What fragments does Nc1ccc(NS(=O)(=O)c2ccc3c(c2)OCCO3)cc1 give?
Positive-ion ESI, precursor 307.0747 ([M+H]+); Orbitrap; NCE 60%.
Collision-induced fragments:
80.0491 10
81.0569 3
91.0539 10 C7H7+
107.0600 100 C6H7N2+
108.0678 57 C6H8N2+
